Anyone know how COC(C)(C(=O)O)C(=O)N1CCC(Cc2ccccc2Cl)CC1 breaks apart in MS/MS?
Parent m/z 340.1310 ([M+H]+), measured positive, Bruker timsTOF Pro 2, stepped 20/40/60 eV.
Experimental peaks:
<peaks>
103.0394;4 C4H7O3+
125.0155;24 C7H6Cl+
151.0313;3 C9H8Cl+
208.0892;30 C12H15ClN+
210.1040;15 C12H17ClN+
266.1312;35 C15H21ClNO+
294.1268;100 C16H21ClNO2+
340.1319;31 C17H23ClNO4+
</peaks>
CCS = 180.1
